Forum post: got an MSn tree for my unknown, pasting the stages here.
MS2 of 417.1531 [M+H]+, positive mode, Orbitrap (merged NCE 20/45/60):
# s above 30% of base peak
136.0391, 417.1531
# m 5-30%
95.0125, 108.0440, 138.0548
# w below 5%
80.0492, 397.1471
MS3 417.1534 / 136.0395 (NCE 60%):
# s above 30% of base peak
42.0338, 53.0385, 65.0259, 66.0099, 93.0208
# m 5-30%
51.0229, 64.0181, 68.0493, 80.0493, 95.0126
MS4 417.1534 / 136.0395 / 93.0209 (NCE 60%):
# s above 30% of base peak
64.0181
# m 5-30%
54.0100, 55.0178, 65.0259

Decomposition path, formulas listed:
C21H20F3N4O2+, minus C14H14F3N3 gives C7H6NO2+, minus C2H3O gives C5H3NO+
What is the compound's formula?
C21H19F3N4O2
Canonical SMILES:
O=C(c1ccc(OC)nc1)N1CCCn2nc(-c3ccc(C(F)(F)F)cc3)cc2C1
Name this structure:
2-METHOXY-5-{2-[4-(TRIFLUOROMETHYL)PHENYL]-4H,5H,6H,7H,8H-PYRAZOLO[1,5-A][1,4]DIAZEPINE-5-CARBONYL}PYRIDINE
